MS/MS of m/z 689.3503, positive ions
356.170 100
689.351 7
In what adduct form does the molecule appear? [2M+Na]+
What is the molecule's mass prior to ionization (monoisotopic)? 333.1801
Formula: C16H23N5O3
Give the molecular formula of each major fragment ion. 356.170 C16H23N5NaO3+
Instrument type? Bruker timsTOF Pro 2
Which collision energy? stepped 20/40/60 eV
Collision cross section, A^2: 264.1
